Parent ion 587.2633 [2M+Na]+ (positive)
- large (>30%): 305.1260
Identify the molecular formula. C17H18N2O2. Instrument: Bruker timsTOF Pro 2. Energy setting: 40 eV. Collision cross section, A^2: 255.0.
